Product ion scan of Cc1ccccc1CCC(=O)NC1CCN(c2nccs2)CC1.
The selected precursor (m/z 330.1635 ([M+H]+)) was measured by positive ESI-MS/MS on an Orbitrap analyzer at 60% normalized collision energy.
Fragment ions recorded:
strong (>30%): 105.070 113.016 119.085 167.064
medium (5-30%): 139.032
weak (<5%): 91.054 117.069 184.090
